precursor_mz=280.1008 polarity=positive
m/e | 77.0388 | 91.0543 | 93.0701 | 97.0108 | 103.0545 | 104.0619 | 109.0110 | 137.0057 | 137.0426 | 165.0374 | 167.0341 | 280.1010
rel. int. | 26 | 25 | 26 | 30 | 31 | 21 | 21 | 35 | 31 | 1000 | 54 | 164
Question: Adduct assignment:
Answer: [M+H]+
Question: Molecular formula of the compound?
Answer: C14H17NO3S
Question: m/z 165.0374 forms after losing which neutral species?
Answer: C5H9NO2
Question: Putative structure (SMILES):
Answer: O=C(O)C1CCN(C(=O)c2cc3c(s2)CCCC3)C1
Question: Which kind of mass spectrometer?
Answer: Bruker timsTOF Pro 2
Question: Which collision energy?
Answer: stepped 20/40/60 eV
Question: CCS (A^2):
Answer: 164.3
